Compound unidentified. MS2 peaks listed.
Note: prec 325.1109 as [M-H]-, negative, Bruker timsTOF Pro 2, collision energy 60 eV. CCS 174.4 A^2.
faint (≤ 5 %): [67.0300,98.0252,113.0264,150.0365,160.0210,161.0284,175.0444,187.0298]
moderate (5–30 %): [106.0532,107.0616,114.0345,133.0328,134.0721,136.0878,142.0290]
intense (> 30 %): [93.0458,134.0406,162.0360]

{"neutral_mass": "326.1179", "precursor_ion": "C17H14FN4O2-", "fragments": "162.0360 C9H5FNO-, 134.0406 C8H5FN-, 93.0458 C5H5N2-", "formula": "C17H15FN4O2", "smiles": "O=C(c1cc2cc(F)ccc2nc1O)N1CCC(c2ncc[nH]2)C1", "name": "6-fluoro-3-[3-(1H-imidazol-2-yl)pyrrolidine-1-carbonyl]quinolin-2-ol"}
